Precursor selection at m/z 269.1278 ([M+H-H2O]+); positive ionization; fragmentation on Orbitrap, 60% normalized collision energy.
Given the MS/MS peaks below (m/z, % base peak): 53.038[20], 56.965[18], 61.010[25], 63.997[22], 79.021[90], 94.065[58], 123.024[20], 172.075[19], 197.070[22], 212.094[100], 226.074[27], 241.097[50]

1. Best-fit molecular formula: C16H18N2O3
2. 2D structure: CCOc1ccc(C(=O)Nc2c(C)ccn(C)c2=O)cc1
